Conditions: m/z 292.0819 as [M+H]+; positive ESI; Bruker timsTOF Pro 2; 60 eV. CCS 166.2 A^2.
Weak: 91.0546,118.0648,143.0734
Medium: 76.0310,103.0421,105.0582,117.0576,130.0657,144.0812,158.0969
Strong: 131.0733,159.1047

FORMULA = C12H15F2NO3S
SMILES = O=S(=O)(c1ccc(N2CCCC(O)C2)cc1)C(F)F
